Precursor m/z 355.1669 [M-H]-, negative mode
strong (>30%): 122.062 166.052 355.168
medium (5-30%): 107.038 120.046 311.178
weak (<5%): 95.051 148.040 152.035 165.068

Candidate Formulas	C20H24N2O4 (+1.6 ppm), C18H26F2N2OS (+2.2 ppm), C15H33ClN2OS2 (+5.3 ppm), C18H21FN6O (-5.4 ppm); 60 CHNOPSFCl formulas within 10 ppm
Formula	C20H24N2O4
Fragments	311.178 C19H23N2O2-; 166.052 C8H8NO3-; 122.062 C7H8NO-; 120.046 C7H6NO-; 107.038 C6H5NO-
Smiles	Cc1cc(C)c(CCNC(=O)COC(=O)c2ccc(C)[nH]c2=O)c(C)c1
Instrument	Bruker timsTOF Pro 2
Collision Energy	stepped 20/40/60 eV
Ccs	178.8
